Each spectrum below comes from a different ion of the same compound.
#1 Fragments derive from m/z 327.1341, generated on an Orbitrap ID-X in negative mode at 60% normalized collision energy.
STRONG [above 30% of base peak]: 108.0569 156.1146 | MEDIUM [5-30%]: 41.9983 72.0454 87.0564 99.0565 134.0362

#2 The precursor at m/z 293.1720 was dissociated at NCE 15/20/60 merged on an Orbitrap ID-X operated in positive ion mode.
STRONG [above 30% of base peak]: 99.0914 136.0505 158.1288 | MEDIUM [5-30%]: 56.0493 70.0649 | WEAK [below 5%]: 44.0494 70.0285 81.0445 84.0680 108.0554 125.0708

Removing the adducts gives 292.1647 from 327.1341 as [M+Cl]-; 292.1647 from 293.1720 as [M+H]+.
Write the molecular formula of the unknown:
C13H20N6O2
Major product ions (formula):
from the [M+Cl]- precursor, 156.1146 C7H14N3O-; 108.0569 C5H6N3-; 87.0564 C3H7N2O-; 72.0454 C3H6NO-; 41.9983 CNO-
Can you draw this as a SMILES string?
c1cc(NC(=O)N2CCN(CC(=O)NC)CC2)c(C)nn1
